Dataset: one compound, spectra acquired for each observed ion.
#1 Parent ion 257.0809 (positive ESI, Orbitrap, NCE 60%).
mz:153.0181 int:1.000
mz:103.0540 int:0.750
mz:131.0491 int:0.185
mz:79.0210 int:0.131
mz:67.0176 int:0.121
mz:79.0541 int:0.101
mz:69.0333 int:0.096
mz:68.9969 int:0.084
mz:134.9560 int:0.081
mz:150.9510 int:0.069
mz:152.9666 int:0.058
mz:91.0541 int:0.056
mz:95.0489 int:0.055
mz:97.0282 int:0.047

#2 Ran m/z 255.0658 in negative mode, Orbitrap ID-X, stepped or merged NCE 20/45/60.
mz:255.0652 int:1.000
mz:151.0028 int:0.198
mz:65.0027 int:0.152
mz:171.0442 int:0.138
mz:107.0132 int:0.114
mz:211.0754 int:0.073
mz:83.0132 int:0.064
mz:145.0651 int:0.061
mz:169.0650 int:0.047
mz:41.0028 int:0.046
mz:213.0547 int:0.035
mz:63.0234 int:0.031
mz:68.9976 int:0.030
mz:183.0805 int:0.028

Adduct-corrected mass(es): 256.0736 from 257.0809 as [M+H]+; 256.0731 from 255.0658 as [M-H]-.
Elemental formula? C15H12O4
Fragmentation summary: from the [M+H]+ precursor, 153.0181 C7H5O4+; 131.0491 C9H7O+; 103.0540 C8H7+; 91.0541 C7H7+; 79.0541 C6H7+
Biosynthetic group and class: Shikimates and Phenylpropanoids; Flavonoids
Translate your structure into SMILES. O=C(C=Cc1ccccc1)c1c(O)cc(O)cc1O
Common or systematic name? Pinocembrin chalcone
